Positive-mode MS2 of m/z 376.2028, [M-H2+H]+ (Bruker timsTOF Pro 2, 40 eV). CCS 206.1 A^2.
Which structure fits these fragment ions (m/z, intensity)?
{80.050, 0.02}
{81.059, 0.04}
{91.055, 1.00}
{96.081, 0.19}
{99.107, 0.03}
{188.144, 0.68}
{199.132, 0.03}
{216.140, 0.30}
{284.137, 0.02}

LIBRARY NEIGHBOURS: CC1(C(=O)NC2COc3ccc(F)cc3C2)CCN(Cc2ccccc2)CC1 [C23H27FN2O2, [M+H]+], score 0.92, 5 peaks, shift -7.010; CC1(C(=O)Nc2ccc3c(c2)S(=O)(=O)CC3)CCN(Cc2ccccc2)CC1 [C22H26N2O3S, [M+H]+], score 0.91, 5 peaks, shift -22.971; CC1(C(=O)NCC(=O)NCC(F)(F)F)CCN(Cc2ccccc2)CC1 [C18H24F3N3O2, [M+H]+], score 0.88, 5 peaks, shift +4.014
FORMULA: C23H27N3O2
FRAGMENTS: 216.140 C14H18NO+, 188.144 C13H18N+, 96.081 C6H10N+, 91.055 C7H7+, 81.059 C5H7N+
DIAGNOSTIC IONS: 91.055 = benzyl/tropylium
SMILES: CC1(C(=O)Nc2ccc3c(c2)CCC(=O)N3)CCN(Cc2ccccc2)CC1
